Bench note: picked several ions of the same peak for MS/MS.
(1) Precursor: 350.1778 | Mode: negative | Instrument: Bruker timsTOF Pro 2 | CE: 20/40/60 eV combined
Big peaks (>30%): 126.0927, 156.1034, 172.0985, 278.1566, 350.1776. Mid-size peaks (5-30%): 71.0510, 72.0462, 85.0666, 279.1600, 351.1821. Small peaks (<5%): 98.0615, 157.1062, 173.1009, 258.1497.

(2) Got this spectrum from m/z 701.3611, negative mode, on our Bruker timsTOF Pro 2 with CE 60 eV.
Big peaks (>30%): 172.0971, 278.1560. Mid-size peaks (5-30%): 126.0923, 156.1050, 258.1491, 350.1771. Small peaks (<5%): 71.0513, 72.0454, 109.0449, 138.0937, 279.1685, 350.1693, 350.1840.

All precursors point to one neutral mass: 351.1851 from 350.1778 as [M-H]-, 351.1842 from 701.3611 as [2M-H]-.
FORMULA	C19H26FNO4
FRAGMENTS	from the [2M-H]- precursor, 350.1771 C19H25FNO4-; 278.1560 C16H21FNO2-; 172.0971 C8H14NO3-; 156.1050 C8H14NO2-; 126.0923 C7H12NO-
SMILES	C(Cc1ccccc1F)C(C)C(=O)N(CCC(=O)O)C1CCOCC1
